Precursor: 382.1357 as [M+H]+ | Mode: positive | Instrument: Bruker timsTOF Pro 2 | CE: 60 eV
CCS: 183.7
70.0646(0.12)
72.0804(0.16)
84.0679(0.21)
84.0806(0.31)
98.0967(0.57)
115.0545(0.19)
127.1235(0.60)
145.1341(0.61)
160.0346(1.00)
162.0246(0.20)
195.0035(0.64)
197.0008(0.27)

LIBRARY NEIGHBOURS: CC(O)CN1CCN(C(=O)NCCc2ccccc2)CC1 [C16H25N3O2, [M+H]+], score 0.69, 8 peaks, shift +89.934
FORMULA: C18H24ClN3O2S
SMILES: Cc1c(CNC(=O)N2CCN(CC(C)O)CC2)sc2ccc(Cl)cc12
